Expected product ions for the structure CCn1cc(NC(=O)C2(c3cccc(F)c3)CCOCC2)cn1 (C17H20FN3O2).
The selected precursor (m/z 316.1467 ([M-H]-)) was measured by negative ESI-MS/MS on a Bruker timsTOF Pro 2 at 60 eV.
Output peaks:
strong (>30%): 121.0454 [C8H6F-] 147.0620 [C10H8F-] 159.0609 [C11H8F-] 139.0569
medium (5-30%): 135.0621 [C9H8F-] 139.0527 179.0885 [C11H12FO-] 175.0553 177.0704 156.0495 149.0391 [C12H5-] 149.0794 [C10H10F-]
Collision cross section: 188.2
